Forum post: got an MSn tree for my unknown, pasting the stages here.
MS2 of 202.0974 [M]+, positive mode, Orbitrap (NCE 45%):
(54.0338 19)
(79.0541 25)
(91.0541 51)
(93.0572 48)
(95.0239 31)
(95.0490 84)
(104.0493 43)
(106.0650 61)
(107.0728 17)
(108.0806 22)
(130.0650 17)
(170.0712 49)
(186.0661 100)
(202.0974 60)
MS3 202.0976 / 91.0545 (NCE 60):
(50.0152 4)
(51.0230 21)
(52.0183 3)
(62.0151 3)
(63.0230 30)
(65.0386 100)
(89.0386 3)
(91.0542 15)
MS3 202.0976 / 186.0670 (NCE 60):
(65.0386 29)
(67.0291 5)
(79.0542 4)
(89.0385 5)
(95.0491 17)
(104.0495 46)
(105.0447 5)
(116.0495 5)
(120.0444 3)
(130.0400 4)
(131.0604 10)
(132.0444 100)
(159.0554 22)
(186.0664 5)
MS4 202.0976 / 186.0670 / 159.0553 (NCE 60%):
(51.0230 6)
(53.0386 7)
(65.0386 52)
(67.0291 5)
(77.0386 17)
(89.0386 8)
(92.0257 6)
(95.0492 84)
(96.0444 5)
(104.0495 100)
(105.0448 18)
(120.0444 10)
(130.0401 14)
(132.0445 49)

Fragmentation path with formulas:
C11H12N3O+, minus CH4 gives C10H8N3O+, minus CHN gives C9H7N2O+
1. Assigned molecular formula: C11H12N3O+
2. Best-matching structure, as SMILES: c1ccc(-[n+]2ncc(N)cc2OC)cc1
3. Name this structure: amezinium
